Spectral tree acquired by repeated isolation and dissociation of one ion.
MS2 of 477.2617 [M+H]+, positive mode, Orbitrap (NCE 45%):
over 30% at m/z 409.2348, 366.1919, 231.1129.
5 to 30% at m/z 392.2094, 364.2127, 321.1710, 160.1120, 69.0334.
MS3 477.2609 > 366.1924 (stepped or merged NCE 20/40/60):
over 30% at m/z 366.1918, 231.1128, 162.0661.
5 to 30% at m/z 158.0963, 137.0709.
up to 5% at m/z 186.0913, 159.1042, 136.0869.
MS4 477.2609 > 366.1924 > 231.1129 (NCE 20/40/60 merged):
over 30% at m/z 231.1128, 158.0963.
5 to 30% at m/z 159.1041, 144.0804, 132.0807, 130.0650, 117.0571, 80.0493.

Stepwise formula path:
C26H33N6O3+ -(C6H9NO)-> C20H24N5O2+ -(C7H9N3)-> C13H15N2O2+
Formula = C26H32N6O3
Smiles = NC(=O)C1CCCN(c2ccc(C(=O)Nc3ccc(N4CCN(C(=O)C5CC5)CC4)nc3)cc2)C1
